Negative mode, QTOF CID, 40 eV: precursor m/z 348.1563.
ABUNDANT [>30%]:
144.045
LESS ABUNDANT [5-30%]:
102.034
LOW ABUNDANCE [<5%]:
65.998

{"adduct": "[M+HCOO]-", "neutral_mass": "303.1583", "candidate_formulas": "C16H21N3O3 (-0.6 ppm), C11H21F4N3O2 (+3.7 ppm), C9H18FN9O2 (+4.4 ppm), C14H26NO4P (-6.1 ppm), C14H18FN7 (-8.8 ppm); 22 CHNOPSFCl formulas within 10 ppm", "formula": "C16H21N3O3", "precursor_ion": "C17H22N3O5-", "fragments": "144.045 C9H6NO-", "rdbe": "8", "smiles": "CC(C)C(CO)NC(=O)NCc1cc(-c2ccccc2)on1"}
